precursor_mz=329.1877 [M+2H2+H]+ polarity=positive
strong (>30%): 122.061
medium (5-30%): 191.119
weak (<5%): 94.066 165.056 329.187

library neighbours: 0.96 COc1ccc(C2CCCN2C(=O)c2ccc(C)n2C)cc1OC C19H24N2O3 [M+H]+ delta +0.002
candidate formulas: C18H25ClO3 (-0.3 ppm), C9H18F6N6 (-1.8 ppm), C16H24N2O3S (-5.1 ppm), C19H20N2O3 (+5.3 ppm); 40 CHNOPSFCl formulas within 10 ppm
formula: C16H24N2O3S
groups: amide; sulfone; aniline nitrogen; benzene ring
smiles: C(C(=O)Nc1ccccc1N(C)CC)S(=O)(=O)C1CCCC1
name: 2-(cyclopentanesulfonyl)-N-{2-[ethyl(methyl)amino]phenyl}acetamide
instrument: Bruker timsTOF Pro 2
collision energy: stepped 20/40/60 eV
ccs: 180.7
